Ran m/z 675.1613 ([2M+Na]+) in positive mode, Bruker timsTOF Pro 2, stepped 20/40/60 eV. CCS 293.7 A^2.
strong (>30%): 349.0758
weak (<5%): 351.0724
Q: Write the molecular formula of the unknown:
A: C15H19ClN2O2S
Q: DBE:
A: 7
